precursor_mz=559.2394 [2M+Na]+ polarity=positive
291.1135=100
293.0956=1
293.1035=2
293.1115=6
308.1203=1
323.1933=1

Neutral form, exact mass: 268.1245. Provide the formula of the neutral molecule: C13H20N2O2S. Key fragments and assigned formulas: 291.1135 C13H20N2NaO2S+. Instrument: Bruker timsTOF Pro 2. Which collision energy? stepped 20/40/60 eV. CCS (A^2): 234.2.
